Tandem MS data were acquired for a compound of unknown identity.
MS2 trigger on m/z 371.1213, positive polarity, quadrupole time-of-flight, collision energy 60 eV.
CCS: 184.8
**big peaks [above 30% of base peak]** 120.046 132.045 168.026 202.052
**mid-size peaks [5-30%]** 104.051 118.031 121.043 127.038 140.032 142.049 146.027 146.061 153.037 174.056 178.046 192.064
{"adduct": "[M+H]+", "formula": "C20H16F2N2O3", "smiles": "O=C(c1ccc(N2C(=O)CCC2=O)cc1)N1CCCc2cc(F)cc(F)c21", "name": "1-[4-(6,8-difluoro-1,2,3,4-tetrahydroquinoline-1-carbonyl)phenyl]pyrrolidine-2,5-dione"}
